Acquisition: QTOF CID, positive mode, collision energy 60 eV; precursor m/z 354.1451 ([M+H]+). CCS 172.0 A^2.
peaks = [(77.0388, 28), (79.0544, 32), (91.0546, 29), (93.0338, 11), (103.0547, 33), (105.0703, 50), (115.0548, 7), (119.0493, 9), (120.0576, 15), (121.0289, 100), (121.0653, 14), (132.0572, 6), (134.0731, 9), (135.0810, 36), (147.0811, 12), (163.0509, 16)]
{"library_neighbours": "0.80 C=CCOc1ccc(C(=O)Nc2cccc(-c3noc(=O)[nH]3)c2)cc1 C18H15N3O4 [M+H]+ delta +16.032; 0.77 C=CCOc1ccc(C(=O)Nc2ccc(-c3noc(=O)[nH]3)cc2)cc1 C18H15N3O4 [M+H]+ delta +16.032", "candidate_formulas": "C12H24F4NO4P (-0.2 ppm), C19H19N3O4 (+0.8 ppm), C15H26F2NO2PS (-3.3 ppm), C19H22ClF2NO (+5.7 ppm), C14H17F2N7O2 (-9.5 ppm); 67 CHNOPSFCl formulas within 10 ppm", "formula": "C19H19N3O4", "groups": "amide; methoxy; benzene ring", "smiles": "COc1ccc(CCNC(=O)COc2ccc(-c3nnco3)cc2)cc1"}
